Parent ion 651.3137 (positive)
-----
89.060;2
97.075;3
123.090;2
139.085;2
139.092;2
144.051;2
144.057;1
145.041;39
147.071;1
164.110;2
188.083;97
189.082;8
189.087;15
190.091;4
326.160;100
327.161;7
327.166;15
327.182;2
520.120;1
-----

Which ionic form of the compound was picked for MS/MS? [2M+H]+
Deduce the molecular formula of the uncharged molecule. C17H19N5O2
Anyone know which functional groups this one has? amide; benzene ring; morpholine; pyrazole
Structure, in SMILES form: Cc1n[nH]c(C)c1C1COCCN1C(=O)c1cccc2cn[nH]c12
Name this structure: 7-[3-(3,5-dimethyl-1H-pyrazol-4-yl)morpholine-4-carbonyl]-1H-indazole
Instrument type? Bruker timsTOF Pro 2
Energy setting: stepped 20/40/60 eV
Collision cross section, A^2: 242.8
